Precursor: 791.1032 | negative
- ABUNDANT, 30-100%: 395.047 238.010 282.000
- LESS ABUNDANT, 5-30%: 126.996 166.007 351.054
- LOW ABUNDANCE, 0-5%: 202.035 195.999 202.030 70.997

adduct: [2M-H]-
neutral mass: 396.0547
formula: C17H17ClN2O5S
fragments: 238.010 C11H9ClNOS-; 126.996 C6H4ClO-
groups: carboxylic acid; amide; benzene ring; morpholine; thiazole; aryl chloride
smiles: Cc1nc(COc2ccc(Cl)cc2)sc1C(=O)N1CCOCC1C(=O)O
name: 4-{2-[(4-chlorophenoxy)methyl]-4-methyl-1,3-thiazole-5-carbonyl}morpholine-3-carboxylic acid
instrument: Bruker timsTOF Pro 2
collision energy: 40 eV
ccs: 261.6
